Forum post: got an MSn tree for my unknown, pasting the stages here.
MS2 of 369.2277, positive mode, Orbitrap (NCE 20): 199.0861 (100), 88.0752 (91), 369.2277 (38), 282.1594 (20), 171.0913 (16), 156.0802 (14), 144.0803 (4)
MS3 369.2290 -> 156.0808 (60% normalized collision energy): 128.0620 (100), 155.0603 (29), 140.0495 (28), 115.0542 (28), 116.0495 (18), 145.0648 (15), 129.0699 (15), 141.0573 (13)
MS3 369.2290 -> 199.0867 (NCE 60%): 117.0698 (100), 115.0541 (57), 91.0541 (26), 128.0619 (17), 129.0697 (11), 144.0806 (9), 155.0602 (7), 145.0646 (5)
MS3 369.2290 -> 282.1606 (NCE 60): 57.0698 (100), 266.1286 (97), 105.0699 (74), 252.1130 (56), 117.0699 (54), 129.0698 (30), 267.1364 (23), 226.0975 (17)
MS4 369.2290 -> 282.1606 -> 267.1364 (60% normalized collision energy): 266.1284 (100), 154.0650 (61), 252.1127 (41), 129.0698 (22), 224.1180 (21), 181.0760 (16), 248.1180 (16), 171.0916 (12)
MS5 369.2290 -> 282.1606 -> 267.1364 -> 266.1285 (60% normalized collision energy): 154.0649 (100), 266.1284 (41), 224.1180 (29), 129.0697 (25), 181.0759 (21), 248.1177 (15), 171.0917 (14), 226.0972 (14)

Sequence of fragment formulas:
C21H29N4O2+ -(C10H19N3O2)-> C11H10N+
C21H29N4O2+ -(C4H9NO)-> C17H20N3O+ -(CH3)-> C16H17N3O+ -(H)-> C16H16N3O+
Q: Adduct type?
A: [M+H]+
Q: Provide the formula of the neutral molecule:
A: C21H28N4O2
Q: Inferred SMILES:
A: Cc1ccc(C(CNc2oc(C(C)(C)C)nc2C#N)N2CCOCC2)cc1
